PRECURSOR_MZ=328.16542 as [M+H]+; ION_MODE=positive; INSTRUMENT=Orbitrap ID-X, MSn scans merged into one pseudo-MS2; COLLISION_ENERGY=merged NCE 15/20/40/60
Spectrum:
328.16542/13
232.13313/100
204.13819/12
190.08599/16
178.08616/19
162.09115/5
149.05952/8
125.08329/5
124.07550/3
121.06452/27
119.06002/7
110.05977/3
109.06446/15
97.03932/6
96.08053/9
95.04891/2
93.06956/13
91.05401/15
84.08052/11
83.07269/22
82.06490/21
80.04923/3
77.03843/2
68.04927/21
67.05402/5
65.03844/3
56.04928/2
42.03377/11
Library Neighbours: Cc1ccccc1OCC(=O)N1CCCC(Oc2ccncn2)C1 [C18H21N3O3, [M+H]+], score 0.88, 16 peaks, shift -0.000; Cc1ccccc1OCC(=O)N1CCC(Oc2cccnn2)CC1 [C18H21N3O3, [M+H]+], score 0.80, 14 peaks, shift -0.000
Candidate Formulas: C16H23F2N3S (+0.2 ppm), C18H21N3O3 (-0.5 ppm), C10H23ClFN7O2 (-1.3 ppm), C10H25N5O5S (+1.5 ppm), C12H22N7O2P (+2.7 ppm); 18 CHNOPSFCl formulas within 5 ppm
Formula: C18H21N3O3
Fragments: 232.13313 C14H18NO2+, 190.08599 C11H12NO2+, 178.08616 C10H12NO2+, 121.06452 C8H9O+, 91.05401 C7H7+, 83.07269 C5H9N+, 82.06490 C5H8N+, 68.04927 C4H6N+
Diagnostic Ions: 84.08052 = tetrahydropyridinium (piperidine type)
Smiles: Cc1cccc(OCC(=O)N2CCC(Oc3cnccn3)CC2)c1
